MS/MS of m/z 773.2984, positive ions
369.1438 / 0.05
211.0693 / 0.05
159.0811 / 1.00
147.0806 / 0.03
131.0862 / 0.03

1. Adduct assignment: [2M+H]+
2. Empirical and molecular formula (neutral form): C18H21F3N2O4
3. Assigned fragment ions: 211.0693 C7H10F3N2O2+, 147.0806 C10H11O+
4. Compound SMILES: Cc1cccc(CC(CNC(=O)C2CC(=O)N(CC(F)(F)F)C2)C(=O)O)c1
5. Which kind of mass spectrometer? Bruker timsTOF Pro 2
6. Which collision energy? 60 eV
7. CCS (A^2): 253.7
